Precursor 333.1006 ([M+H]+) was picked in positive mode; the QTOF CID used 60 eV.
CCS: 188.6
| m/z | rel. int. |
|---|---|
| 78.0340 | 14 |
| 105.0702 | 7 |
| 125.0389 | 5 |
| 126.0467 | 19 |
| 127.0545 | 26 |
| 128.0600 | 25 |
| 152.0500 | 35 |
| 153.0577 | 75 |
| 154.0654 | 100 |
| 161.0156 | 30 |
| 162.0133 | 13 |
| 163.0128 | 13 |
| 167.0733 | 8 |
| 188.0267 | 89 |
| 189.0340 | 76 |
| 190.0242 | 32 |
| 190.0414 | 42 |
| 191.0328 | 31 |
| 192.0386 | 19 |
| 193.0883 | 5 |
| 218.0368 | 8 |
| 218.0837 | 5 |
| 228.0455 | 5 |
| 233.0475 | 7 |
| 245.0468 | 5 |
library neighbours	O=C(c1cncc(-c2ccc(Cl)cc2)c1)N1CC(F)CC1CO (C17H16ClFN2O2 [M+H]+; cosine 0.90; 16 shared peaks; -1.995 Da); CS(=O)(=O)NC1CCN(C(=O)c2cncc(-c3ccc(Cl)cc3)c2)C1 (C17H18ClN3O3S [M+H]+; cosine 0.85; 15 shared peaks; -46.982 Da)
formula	C17H17ClN2O3
precursor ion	C17H18ClN2O3+
smiles	O=C(NCC1COCCO1)c1cncc(-c2ccc(Cl)cc2)c1
